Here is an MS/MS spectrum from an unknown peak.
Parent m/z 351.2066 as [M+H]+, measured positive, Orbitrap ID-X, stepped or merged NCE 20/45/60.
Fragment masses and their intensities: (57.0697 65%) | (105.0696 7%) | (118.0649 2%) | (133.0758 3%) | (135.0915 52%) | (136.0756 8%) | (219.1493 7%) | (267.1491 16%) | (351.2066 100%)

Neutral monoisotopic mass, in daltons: 350.1994. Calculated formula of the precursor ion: C22H27N2O2+. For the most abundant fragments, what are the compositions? 267.1491 C17H19N2O+, 135.0915 C8H11N2+, 57.0697 C4H9+. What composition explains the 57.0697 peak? C4H9+. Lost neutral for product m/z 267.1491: C5H8O. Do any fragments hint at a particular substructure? 57.0697 = butyl cation. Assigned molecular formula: C22H26N2O2. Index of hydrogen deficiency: 11. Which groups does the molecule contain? amide; benzene ring. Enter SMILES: Cc1cccc(CC(=O)Nc2ccc3c(c2)N(C(=O)C(C)(C)C)CC3)c1.
